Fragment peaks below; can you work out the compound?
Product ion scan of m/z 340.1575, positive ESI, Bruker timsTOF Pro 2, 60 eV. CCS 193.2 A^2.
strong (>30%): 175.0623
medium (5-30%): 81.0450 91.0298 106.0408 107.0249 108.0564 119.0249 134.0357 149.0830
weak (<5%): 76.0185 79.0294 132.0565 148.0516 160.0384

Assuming [M+H]+, what neutral mass results? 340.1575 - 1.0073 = 339.1502 Da.
43 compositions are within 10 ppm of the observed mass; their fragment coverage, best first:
C15H19F2N5O2 -1.3 ppm, 100%
C18H18FN5O +2.0 ppm, 100%
C13H21N7O2S +7.3 ppm, 100%
The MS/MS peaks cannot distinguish C18H18FN5O from C15H19F2N5O2. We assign C18H18FN5O (+2.0 ppm error, RDBE 12).
Sub-formulas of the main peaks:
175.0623 C8H7N4O+, loss of C10H12FN
81.0450 C4H5N2+, loss of C14H14FN3O
79.0294 C4H3N2+, loss of C14H16FN3O
Verdict: Cc1nc2ccc(NC(=O)NC3CC(c4cccc(F)c4)C3)cn2n1 (formula C18H18FN5O).
